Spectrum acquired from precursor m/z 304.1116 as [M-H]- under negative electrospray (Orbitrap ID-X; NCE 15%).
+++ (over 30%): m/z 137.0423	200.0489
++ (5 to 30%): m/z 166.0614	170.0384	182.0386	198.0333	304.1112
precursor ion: C15H18N3O2S-
formula: C15H19N3O2S
rdbe: 8
smiles: CNC(=O)Cn1c(CO)cnc1SCc1ccccc1C
